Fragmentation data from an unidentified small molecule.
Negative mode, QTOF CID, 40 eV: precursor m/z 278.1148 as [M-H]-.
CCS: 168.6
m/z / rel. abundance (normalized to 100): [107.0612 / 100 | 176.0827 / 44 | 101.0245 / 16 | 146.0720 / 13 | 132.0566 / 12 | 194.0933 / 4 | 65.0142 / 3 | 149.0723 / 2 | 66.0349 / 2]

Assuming [M-H]-, what neutral mass results? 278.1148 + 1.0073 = 279.1221 Da.
Entry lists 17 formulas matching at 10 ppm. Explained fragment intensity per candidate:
C13H17N3O4 +0.6 ppm, 100%
C11H22NO5P -5.3 ppm, 92%
C12H20F2NO2P +7.5 ppm, 90%
C11H14FN7O -8.3 ppm, 92%
Assigning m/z 65.0142 as C3HN2- works for C13H17N3O4; the same peak has no subformula in C11H22NO5P.
Preferred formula C13H17N3O4 -- +0.6 ppm, RDBE 7, strongest fragment support.
Key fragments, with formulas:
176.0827 C9H10N3O-, loss of C4H6O3
146.0720 C8H8N3-, loss of C5H8O4
132.0566 C7H6N3-, loss of C6H10O4
107.0612 C6H7N2-, loss of C7H9NO4
101.0245 C4H5O3-, loss of C9H11N3O
Fragments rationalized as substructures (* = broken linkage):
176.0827 *CCN(*)C(=O)c1cc(C2CC2)[nH]n1
107.0612 *c1cc(C2CC2)[nH]n1
101.0245 *OCC(*)CC(=O)O
What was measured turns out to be O=C(O)CC1COCCN1C(=O)c1cc(C2CC2)[nH]n1, i.e. C13H17N3O4.
